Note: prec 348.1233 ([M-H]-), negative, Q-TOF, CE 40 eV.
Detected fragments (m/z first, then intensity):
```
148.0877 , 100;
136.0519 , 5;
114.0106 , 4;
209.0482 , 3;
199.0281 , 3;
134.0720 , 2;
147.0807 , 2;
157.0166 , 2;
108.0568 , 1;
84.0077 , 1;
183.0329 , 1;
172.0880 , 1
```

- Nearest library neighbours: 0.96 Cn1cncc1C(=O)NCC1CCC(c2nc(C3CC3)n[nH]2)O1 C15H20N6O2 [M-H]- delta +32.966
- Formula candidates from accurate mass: C16H20ClN5O2 (+0.1 ppm), C12H26F2NO4PS (+5.0 ppm), C9H25ClFN7S2 (+5.8 ppm), C9H22F3N7S2 (-7.0 ppm), C8H25Cl2N9S (-7.1 ppm); 70 CHNOPSFCl formulas within 10 ppm
- From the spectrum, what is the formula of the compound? C16H20ClN5O2
- Annotated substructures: amide; aryl chloride
- Structural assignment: c1(Cl)cc(C(=O)NCC2CCC(c3nc(C4CC4)n[nH]3)O2)n(C)c1
